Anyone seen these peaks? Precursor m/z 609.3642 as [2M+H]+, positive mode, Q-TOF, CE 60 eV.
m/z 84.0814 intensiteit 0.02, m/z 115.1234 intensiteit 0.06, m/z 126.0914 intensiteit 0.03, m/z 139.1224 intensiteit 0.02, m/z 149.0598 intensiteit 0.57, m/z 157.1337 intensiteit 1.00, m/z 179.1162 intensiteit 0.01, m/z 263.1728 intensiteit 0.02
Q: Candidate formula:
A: C17H24N2O3
Q: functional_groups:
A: amide, phenol, benzene ring, pyrrolidine
Q: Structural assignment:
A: CCc1ccc(C(=O)N(C)CC2CCN(C(C)=O)C2)c(O)c1
